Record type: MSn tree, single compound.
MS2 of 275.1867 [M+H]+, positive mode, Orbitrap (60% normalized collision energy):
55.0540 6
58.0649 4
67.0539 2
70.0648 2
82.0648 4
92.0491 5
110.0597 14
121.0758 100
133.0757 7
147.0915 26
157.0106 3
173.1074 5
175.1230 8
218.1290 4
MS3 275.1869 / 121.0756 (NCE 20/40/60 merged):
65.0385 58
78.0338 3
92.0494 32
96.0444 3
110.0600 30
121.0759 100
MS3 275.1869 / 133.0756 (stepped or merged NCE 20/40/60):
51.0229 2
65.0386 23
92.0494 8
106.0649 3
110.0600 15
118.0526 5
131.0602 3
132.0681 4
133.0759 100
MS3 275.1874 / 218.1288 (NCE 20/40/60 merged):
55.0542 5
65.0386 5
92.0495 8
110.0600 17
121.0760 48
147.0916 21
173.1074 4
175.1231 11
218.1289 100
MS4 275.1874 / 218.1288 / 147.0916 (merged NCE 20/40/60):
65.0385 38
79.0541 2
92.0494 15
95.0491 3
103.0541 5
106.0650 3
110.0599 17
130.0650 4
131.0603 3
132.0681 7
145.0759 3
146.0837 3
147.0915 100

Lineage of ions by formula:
C15H23N4O+, minus C8H14N2O gives C7H9N2+
C15H23N4O+, minus C7H14N2O gives C8H9N2+
C15H23N4O+, minus C3H7N gives C12H16N3O+, minus C3H5NO gives C9H11N2+
Formula: C15H22N4O
Smiles: Cc1cccc(N2CCC(NC(=O)NC3CC3)CC2)n1
